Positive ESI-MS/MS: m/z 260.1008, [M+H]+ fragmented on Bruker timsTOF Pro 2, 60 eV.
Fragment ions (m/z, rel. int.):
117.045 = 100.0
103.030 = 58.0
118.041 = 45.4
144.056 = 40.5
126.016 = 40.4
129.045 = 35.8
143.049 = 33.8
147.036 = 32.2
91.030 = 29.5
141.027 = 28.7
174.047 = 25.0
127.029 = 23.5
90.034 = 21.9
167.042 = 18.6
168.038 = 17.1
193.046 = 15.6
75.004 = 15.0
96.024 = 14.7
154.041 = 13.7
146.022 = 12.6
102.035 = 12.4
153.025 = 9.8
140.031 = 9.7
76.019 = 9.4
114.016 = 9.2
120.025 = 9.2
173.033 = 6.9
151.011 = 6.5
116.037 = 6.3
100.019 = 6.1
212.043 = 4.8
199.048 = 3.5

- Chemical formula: C11H12F3N3O
- Putative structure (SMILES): CCN(CCO)c1nc(C(F)(F)F)ccc1C#N
- Name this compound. 2-[ethyl(2-hydroxyethyl)amino]-6-(trifluoromethyl)pyridine-3-carbonitrile
